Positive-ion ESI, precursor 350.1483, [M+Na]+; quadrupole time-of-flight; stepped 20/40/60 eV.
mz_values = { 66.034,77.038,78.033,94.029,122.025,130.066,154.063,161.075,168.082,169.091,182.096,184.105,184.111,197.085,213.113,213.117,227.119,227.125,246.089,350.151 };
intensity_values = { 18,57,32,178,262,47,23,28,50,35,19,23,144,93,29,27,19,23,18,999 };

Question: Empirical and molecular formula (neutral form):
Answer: C18H21N3O3
Question: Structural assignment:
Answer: C(C)(=O)N(C)CC(=O)Nc1cccnc1Oc1cccc(C)c1C
